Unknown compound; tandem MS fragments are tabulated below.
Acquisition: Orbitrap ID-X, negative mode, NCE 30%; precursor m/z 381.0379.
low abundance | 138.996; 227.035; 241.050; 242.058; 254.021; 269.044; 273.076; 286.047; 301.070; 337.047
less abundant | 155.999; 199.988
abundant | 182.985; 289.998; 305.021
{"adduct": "[M-H]-", "neutral_mass": "382.0455", "fragments": "305.021 C15H10ClO5-; 289.998 C14H7ClO5-; 182.985 C8H4ClO3-", "formula": "C17H15ClO8", "rdbe": "10", "class": "Diphenylethers", "groups": "carboxylic acid, ester, phenol, methoxy, benzene ring, aryl chloride", "smiles": "COC(=O)c1cc(O)cc(OC)c1Oc1c(Cl)c(C)cc(O)c1C(=O)O"}
